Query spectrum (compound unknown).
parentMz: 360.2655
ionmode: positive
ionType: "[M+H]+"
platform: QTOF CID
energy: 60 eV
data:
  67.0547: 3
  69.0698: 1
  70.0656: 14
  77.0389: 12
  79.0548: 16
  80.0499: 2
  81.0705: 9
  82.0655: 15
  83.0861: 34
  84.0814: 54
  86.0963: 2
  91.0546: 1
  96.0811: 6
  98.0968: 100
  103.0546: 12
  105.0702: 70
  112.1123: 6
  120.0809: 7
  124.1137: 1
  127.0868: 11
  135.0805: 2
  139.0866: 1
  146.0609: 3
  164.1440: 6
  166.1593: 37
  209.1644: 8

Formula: C21H33N3O2
Smiles: COCc1cccc(CNC(=O)NC2CCN(CC3CCCC3)CC2)c1
